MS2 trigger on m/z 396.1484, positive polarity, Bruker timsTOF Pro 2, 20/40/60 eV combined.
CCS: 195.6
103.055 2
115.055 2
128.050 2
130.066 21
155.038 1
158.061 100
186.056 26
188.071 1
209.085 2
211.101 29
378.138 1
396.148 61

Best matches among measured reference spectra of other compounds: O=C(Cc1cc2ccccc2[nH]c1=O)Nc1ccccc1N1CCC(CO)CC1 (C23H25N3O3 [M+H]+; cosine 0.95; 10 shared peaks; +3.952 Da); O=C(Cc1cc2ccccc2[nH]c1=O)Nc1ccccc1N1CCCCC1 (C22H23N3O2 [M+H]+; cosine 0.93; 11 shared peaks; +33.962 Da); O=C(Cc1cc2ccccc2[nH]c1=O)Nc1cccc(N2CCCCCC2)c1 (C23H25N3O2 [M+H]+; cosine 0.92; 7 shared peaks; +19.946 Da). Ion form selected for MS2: [M+H]+. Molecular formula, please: C22H22ClN3O2. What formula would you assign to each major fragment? 211.101 C11H16ClN2+; 186.056 C11H8NO2+; 158.061 C10H8NO+; 130.066 C9H8N+. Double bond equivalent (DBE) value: 13. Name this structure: N-[5-chloro-2-(piperidin-1-yl)phenyl]-2-(2-oxo-1,2-dihydroquinolin-3-yl)acetamide. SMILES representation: O=C(Cc1cc2ccccc2[nH]c1=O)Nc1cc(Cl)ccc1N1CCCCC1.
